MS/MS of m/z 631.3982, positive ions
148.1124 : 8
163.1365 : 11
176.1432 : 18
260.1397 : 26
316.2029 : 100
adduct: [2M+H]+
formula: C18H25N3O2
smiles: CN(Cc1cc(=O)n(C)c(=O)n1C)c1ccc(C(C)(C)C)cc1
instrument: Bruker timsTOF Pro 2
collision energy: stepped 20/40/60 eV
ccs: 240.9
